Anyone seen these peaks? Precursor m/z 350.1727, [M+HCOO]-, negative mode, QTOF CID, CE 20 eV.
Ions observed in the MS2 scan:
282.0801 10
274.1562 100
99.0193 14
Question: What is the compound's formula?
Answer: C16H23N3O3
Question: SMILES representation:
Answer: CC1(c2ccccc2)CCN(C(=O)C(CO)NC(N)=O)CC1
